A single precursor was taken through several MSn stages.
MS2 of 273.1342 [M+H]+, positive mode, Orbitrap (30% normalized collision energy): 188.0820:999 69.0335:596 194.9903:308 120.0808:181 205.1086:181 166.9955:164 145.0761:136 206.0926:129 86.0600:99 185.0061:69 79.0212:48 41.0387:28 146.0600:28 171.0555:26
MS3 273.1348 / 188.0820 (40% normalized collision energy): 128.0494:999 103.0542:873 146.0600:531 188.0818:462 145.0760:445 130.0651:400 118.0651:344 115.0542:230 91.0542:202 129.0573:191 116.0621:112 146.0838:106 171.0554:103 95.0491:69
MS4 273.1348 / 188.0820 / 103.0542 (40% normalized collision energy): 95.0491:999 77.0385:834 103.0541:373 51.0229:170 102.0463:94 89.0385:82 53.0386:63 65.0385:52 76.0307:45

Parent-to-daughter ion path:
C14H17N4O2+, minus C4H7NO gives C10H10N3O+, minus C2H3N3O gives C8H7+
- From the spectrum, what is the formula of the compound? C14H16N4O2
- Structure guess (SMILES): O=C(NC(Cc1ccccc1)c1n[nH]c(=O)[nH]1)C1CC1
